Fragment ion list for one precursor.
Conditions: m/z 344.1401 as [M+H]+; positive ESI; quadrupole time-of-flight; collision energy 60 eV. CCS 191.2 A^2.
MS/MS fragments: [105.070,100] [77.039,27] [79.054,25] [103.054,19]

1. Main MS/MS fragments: 105.070 C8H9+, 79.054 C6H7+, 77.039 C6H5+
2. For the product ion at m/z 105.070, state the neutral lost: C13H9N3O2
3. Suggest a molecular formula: C21H17N3O2
4. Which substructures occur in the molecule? amide, nitrile, benzene ring, pyridine
5. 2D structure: Cc1ccc(Cn2cccc(NC(=O)c3cccc(C#N)c3)c2=O)cc1
